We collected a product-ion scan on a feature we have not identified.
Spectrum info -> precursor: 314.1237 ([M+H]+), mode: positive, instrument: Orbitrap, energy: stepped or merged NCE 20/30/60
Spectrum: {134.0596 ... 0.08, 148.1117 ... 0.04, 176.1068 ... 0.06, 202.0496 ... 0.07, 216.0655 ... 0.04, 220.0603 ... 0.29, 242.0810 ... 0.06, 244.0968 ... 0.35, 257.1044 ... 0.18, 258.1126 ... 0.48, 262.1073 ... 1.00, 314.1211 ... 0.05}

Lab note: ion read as [M+H]+, so M = 314.1237 - 1.0073 = 313.1164 Da.
The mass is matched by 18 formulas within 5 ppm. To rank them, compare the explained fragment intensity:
C15H15N5O3 -3.4 ppm, 52%
C9H16N9O2P -0.1 ppm, 18%
C10H15F4N5O2 +0.8 ppm, 15%
C11H19F3N3O2P -0.9 ppm, 15%
C13H17F2N5S -2.7 ppm, 14%
best_formula=C15H15N5O3 ppm_error=-3.4 rdbe=11
Fragment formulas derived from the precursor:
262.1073 C15H12N5+, loss of H4O3
244.0968 C14H14NO3+, loss of CH2N4
242.0810 C14H12NO3+, loss of CH4N4
220.0603 C12H6N5+, loss of C3H10O3
202.0496 C11H8NO3+, loss of C4H8N4
Output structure CC(C)c1ccc2c(c1)c(O)c(C(=O)c1nn[nH]n1)c(=O)n2C, formula C15H15N5O3.
